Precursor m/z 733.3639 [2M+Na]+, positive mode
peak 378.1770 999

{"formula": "C18H24F3N3O", "instrument": "Bruker timsTOF Pro 2", "collision_energy": "40 eV", "ccs": "251.2"}
